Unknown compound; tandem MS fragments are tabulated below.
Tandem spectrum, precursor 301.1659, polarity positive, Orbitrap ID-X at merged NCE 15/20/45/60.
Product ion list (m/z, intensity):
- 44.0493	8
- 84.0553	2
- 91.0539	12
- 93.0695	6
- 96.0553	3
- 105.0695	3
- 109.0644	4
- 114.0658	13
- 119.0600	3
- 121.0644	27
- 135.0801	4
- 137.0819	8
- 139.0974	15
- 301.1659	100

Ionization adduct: [M+H]+. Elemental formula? C16H20N4O2. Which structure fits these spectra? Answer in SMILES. C(Cc1ccccc1OC)C(=O)N1CCn2c(C)nnc2C1.
